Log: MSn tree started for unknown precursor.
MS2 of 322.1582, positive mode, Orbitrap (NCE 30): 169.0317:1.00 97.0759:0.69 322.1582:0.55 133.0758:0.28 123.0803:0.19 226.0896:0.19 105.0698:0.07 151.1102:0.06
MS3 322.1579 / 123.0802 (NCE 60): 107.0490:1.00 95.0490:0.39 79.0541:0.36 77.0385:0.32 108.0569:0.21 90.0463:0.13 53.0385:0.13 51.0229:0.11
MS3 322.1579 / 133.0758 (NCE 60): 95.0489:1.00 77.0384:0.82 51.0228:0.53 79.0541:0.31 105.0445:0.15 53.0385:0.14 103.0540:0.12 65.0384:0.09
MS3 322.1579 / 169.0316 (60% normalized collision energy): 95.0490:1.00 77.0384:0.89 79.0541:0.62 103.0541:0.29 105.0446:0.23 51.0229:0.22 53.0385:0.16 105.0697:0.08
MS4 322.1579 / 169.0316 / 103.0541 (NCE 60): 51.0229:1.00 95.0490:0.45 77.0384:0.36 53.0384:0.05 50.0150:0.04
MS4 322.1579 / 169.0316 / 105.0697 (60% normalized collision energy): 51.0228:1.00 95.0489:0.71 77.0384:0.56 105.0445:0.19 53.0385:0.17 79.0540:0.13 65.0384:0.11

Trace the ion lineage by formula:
C16H24N3O2S+, minus C8H15NO2S gives C8H9N2+
C16H24N3O2S+, minus C8H15N3 gives C8H9O2S+, minus H2O2S gives C8H7+
C16H24N3O2S+, minus C8H15N3 gives C8H9O2S+, minus O2S gives C8H9+
Question: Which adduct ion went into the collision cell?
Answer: [M+H]+
Question: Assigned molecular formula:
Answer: C16H23N3O2S
Question: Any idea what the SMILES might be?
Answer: n1(C(C)CNS(=O)(=O)c2ccc(C)c(C)c2)nc(C)cc1C
